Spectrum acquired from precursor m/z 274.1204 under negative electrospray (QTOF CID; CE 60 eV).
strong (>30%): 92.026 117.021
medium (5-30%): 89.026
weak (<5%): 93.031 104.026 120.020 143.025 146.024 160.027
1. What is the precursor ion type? [M-H]-
2. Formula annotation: C14H17N3O3
3. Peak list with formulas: 117.021 C7H3NO-
4. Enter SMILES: Cc1nonc1NC(=O)c1ccc(OCC(C)C)cc1
